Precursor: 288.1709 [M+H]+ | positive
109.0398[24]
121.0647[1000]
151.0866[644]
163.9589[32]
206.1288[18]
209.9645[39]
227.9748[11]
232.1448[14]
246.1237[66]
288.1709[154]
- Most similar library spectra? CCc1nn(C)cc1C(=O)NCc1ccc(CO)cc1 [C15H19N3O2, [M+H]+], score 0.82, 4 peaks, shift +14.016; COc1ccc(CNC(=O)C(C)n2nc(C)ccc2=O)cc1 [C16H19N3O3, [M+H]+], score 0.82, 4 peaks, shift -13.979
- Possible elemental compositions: C8H23ClFN7O (-0.1 ppm), C7H23FN7O2P (+0.5 ppm), C16H21N3O2 (+0.9 ppm), C11H22ClN7 (+3.8 ppm), C14H26NO3P (-4.9 ppm); 9 CHNOPSFCl formulas within 5 ppm
- Neutral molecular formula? C16H21N3O2
- Identify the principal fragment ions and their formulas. 246.1237 C13H16N3O2+; 151.0866 C8H11N2O+; 121.0647 C8H9O+
- Which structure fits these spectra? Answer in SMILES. COc1ccc(CNC(=O)c2cnn(C(C)C)c2C)cc1
- MS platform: Orbitrap ID-X
- Which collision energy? NCE 20
